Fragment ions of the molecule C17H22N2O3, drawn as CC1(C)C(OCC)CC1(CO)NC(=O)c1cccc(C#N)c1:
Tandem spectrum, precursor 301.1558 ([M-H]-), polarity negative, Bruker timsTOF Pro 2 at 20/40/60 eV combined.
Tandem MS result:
DOMINANT, above 30% of base peak at m/z 186.0434 [C10H6N2O2-]; 201.0667 [C11H9N2O2-]; 301.1555 [C17H21N2O3-].
INTERMEDIATE, 5-30% at m/z 98.0236 [C4H4NO2-]; 102.0342 [C7H4N-]; 156.0328 [C9H4N2O-].
MINOR, below 5% at m/z 144.0446 [C9H6NO-]; 146.0245; 152.0705 [C8H10NO2-]; 255.1148 [C15H15N2O2-]; 283.1447 [C17H19N2O2-].
Ion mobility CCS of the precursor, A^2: 186.3
